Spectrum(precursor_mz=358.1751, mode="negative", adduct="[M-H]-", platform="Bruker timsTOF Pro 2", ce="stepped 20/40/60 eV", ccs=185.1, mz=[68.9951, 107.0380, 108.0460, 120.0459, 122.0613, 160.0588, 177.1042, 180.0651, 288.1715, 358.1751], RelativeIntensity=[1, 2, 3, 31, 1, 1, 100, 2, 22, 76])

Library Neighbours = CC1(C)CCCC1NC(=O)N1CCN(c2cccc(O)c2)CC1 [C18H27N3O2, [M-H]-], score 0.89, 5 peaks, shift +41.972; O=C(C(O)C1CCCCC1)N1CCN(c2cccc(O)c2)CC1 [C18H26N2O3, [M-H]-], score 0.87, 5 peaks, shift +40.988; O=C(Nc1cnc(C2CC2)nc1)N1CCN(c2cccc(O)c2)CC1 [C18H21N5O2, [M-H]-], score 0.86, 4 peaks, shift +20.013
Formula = C17H24F3N3O2
Fragments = 288.1715 C16H22N3O2-, 120.0459 C7H6NO-
Smiles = FC(F)(F)C(NC(=O)N1CCN(c2cccc(O)c2)CC1)C(C)CC
